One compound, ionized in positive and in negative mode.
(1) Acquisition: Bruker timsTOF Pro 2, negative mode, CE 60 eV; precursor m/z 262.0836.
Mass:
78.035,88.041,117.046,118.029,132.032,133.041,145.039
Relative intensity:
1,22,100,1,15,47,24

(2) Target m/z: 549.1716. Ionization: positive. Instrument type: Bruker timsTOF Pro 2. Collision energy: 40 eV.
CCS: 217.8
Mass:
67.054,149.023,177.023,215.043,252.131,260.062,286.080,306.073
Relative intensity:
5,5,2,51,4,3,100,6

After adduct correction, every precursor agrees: 263.0909 from 262.0836 as [M-H]-; 263.0912 from 549.1716 as [2M+Na]+.
Which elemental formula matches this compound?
C12H13N3O4
For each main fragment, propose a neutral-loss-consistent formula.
from the [M-H]- precursor, 145.039 C8H5N2O-; 133.041 C7H5N2O-; 117.046 C7H5N2-; 88.041 C3H6NO2-
Top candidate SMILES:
CC(NC(=O)Cn1c(=O)[nH]c2ccccc21)C(=O)O
